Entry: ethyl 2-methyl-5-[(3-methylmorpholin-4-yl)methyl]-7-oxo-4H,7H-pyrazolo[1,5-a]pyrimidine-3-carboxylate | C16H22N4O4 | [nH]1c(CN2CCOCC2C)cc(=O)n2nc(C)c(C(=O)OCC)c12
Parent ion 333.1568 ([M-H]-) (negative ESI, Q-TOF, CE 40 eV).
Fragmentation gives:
strong (>30%): 161.060 233.081 261.136 [C13H17N4O2-] 305.127 [C14H17N4O4-] 333.158 [C16H21N4O4-]
medium (5-30%): 133.053 189.055 205.050 260.128
weak (<5%): 118.029 160.052 [C8H6N3O-] 189.077 [C9H9N4O-] 203.094 [C10H11N4O-] 231.124 [C12H15N4O-]
CCS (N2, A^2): 180.4
